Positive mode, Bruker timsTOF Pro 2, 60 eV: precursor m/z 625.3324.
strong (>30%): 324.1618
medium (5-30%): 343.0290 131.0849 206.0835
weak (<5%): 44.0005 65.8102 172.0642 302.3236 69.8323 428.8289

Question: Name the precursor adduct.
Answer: [2M+Na]+
Question: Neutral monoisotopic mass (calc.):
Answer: 301.1712
Question: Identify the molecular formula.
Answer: C15H27NO3S
Question: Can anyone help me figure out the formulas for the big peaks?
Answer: 206.0835 C8H16NO3S+
Question: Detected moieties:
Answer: amide; sulfone
Question: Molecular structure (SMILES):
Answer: N(CC1CCC(CC)CC1)C(=O)CC1CCS(=O)(=O)C1
